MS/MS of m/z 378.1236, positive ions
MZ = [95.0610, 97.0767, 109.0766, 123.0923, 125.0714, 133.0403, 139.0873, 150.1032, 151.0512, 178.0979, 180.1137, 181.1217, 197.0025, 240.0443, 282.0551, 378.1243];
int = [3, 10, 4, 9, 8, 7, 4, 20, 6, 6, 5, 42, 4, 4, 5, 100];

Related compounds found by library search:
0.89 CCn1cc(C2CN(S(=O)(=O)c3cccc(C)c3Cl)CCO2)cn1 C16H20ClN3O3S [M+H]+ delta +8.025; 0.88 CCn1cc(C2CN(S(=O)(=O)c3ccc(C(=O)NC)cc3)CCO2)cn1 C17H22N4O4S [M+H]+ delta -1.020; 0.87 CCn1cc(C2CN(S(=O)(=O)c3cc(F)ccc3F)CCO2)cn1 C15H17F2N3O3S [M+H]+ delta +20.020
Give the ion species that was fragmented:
[M+H]+
What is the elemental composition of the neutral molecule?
C16H19N5O4S
How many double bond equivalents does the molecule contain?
10
Suggested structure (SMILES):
CCn1cc(C2CN(S(=O)(=O)c3cnc4onc(C)c4c3)CCO2)cn1
Instrument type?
Bruker timsTOF Pro 2
Which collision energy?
20/40/60 eV combined
Collision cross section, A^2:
190.4
